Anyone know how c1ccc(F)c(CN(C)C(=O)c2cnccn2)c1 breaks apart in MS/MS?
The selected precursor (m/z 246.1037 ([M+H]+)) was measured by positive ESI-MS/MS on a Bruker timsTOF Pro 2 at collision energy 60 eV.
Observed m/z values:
strong (>30%): 83.0297 109.0455 [C7H6F+]
weak (<5%): 89.0392
Collision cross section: 148.7
